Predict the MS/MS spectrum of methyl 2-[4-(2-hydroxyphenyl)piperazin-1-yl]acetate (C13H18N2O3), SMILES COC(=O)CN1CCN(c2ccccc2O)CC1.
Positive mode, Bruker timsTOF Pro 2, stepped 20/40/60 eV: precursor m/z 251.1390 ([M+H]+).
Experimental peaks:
m/z: 251.139,191.118,136.076,176.095,120.045,91.055,116.071,148.076,70.065,118.065,92.050,80.050,109.053,77.039,93.034,108.081,134.060,106.066,93.058,94.042
Int.: 999,302,294,139,113,98,91,81,71,52,42,39,35,31,31,29,27,27,22,22
assignment: C13H19N2O3+,C11H15N2O+,C8H10NO+,C10H12N2O+,C7H6NO+,-,C5H10NO2+,C9H10NO+,C4H8N+,C8H8N+,C6H6N+,C5H6N+,C6H7NO+,C6H5+,C6H5O+,C7H10N+,C8H8NO+,C7H8N+,C6H7N+,C6H6O+
Ion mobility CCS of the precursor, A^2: 155.7
